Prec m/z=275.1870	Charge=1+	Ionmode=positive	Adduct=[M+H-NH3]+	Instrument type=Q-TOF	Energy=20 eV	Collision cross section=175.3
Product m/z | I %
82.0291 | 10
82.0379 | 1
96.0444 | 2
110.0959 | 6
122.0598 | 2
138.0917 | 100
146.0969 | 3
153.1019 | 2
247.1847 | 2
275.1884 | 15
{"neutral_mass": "291.2059", "precursor_ion": "C15H23N4O+", "formula": "C15H25N5O", "rdbe": "6", "smiles": "C(C)(C)(C)c1nc(Cn2cc(C(N)C(C)(C)C)nn2)co1"}
